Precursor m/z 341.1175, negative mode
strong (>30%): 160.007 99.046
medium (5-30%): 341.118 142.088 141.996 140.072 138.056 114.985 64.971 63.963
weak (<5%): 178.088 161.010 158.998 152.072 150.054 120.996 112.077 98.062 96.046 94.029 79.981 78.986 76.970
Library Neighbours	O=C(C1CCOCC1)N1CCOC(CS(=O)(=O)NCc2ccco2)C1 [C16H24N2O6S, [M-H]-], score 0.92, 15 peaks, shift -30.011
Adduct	[M-H]-
Formula	C15H22N2O5S
Smiles	C1CN(C(=O)C2CC2C)CC(CS(=O)(=O)NCc2ccco2)O1
Instrument	Bruker timsTOF Pro 2
Collision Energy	40 eV
Ccs	177.8
